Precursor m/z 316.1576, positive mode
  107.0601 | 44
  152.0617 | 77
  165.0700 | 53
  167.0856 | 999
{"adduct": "[M]+", "candidate_formulas": "C18H21FN2O2 (-1.8 ppm), C21H20N2O (+1.9 ppm), C11H21FN8S (-3.9 ppm), C13H24F4N2S (-4.7 ppm), C12H27Cl2FN4 (-4.8 ppm); 18 CHNOPSFCl formulas within 5 ppm", "formula": "C21H20N2O", "precursor_ion": "C21H20N2O+", "rdbe": "13", "smiles": "N(Cc1ccc(-c2ccccc2)cc1)c1ccc(NC(C)=O)cc1", "name": "N-{4-[([1,1'-biphenyl]-4-ylmethyl)amino]phenyl}acetamide", "instrument": "Orbitrap ID-X", "collision_energy": "60% (normalized)"}
